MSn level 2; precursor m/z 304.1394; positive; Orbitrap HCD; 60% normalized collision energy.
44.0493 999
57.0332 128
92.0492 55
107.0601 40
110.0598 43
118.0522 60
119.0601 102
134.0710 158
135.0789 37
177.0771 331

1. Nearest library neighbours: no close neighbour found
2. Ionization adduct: [M+H]+
3. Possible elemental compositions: C14H17N5O3 (-3.4 ppm), C13H25Cl2F2N (-3.6 ppm), C8H22ClN5O5 (+3.9 ppm); 15 CHNOPSFCl formulas within 5 ppm
4. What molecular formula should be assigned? C14H17N5O3
5. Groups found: amide, benzene ring
6. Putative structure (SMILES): CCC(=O)NC(C)C(=O)Nc1cccc(-c2n[nH]c(=O)[nH]2)c1
